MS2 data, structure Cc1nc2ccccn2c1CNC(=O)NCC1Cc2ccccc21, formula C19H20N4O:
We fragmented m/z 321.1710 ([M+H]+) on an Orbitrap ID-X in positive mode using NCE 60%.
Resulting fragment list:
188.082  100 [C10H10N3O+]; 146.084  89 [C9H10N2+]; 145.076  72 [C9H9N2+]; 133.076  19 [C8H9N2+]; 132.068  16 [C8H8N2+]; 131.060  6 [C8H7N2+]
